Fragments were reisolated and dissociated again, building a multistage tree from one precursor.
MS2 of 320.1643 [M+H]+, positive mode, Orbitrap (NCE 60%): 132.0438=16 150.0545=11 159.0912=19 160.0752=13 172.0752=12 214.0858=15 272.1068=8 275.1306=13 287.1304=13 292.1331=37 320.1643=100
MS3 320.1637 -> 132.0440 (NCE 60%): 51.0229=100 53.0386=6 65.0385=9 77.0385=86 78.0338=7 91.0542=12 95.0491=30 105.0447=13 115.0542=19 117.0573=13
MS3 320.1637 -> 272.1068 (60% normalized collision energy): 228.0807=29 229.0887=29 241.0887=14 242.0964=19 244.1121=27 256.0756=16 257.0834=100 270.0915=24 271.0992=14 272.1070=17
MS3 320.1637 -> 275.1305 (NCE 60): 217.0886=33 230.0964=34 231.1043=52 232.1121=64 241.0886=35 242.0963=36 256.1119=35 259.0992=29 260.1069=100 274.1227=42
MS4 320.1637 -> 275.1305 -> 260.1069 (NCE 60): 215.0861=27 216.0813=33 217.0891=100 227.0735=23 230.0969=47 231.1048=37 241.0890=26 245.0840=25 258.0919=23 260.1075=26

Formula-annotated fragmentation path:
C21H22NO2+ -(C13H16O)-> C8H6NO+
C21H22NO2+ -(C2H8O)-> C19H14NO+
C21H22NO2+ -(C2H5O)-> C19H17NO+ -(CH3)-> C18H14NO+
Question: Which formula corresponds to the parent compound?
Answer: C21H21NO2
Question: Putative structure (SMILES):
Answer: Cc1cc(C)c(-c2c(O)c3cccc4c3n(c2=O)CCC4)c(C)c1
